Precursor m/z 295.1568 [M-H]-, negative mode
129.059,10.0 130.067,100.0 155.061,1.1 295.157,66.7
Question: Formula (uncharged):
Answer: C17H20N4O
Question: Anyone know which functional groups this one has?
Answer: amide; benzene ring; indole; imidazole
Question: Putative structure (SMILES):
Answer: Cc1[nH]c2ccccc2c1C(=O)NCC(C)Cn1ccnc1
Question: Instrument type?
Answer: Bruker timsTOF Pro 2
Question: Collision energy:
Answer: stepped 20/40/60 eV
Question: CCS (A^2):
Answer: 176.0
